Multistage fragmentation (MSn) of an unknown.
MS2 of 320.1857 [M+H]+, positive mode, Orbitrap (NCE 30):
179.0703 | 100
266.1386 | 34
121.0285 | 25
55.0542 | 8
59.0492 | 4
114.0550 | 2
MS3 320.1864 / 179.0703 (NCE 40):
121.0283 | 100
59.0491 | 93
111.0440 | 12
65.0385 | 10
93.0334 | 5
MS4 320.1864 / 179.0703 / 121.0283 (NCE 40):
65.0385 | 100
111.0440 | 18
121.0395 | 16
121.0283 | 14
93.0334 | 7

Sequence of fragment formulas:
C18H26NO4+, minus C8H15NO gives C10H11O3+, minus C3H6O gives C7H5O2+
{"formula": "C18H25NO4", "smiles": "C(COC)Oc1ccc(C(=O)N2CCC(OCC3CC3)C2)cc1"}
